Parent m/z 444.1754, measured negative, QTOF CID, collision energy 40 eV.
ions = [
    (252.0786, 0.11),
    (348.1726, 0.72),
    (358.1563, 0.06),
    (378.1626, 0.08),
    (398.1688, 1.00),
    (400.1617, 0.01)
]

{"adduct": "[M+HCOO]-", "neutral_losses": "CH2O2 (formic acid from the adduct) to 398.1688", "formula": "C22H23F2N3O2", "smiles": "O=C(Nc1ccncc1)c1ccc(CNC(=O)C2CCCC3(C2)CC3(F)F)cc1", "name": "1,1-difluoro-N-({4-[(pyridin-4-yl)carbamoyl]phenyl}methyl)spiro[2.5]octane-5-carboxamide"}
